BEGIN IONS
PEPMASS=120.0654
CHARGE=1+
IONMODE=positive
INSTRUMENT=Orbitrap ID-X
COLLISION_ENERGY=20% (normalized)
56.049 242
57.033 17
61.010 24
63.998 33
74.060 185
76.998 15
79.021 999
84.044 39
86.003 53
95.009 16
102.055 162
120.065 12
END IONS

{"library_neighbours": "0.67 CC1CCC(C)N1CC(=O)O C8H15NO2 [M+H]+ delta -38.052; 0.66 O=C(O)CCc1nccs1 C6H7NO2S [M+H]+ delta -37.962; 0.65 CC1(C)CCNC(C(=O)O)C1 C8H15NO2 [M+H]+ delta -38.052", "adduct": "[M+H]+", "formula": "C4H9NO3", "fragments": "102.055 C4H8NO2+; 84.044 C4H6NO+; 74.060 C3H8NO+; 56.049 C3H6N+", "neutral_losses": "H2O (water) to 102.055, H4O2 (two waters) to 84.044, CH2O2 (formic acid (or H2O + CO)) to 74.060", "class": "Carboxylic acids and derivatives / Amino acids, peptides, and analogues", "np_class": "Amino acids and Peptides / Small peptides", "smiles": "CC(O)C(N)C(=O)O", "reported_from": "Escherichia coli, Caenorhabditis elegans, among others"}
